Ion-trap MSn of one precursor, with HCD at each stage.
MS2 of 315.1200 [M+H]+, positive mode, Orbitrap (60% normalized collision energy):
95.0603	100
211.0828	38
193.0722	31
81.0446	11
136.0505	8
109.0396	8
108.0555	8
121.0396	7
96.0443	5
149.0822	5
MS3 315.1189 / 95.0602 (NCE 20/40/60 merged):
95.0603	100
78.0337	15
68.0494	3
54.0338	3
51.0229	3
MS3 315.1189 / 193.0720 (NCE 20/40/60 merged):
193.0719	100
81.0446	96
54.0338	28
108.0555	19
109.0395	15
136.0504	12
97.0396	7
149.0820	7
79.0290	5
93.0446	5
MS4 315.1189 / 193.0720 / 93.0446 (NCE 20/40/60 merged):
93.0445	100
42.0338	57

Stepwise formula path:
C14H15N6O3+, minus C9H8N4O3 gives C5H7N2+
C14H15N6O3+, minus C6H6N2O gives C8H9N4O2+, minus C3H4N2O2 gives C5H5N2+
1. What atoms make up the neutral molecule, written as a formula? C14H14N6O3
2. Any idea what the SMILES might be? Cn1c(=O)c2c(ncn2CC(=O)Nc2ccncc2)n(C)c1=O
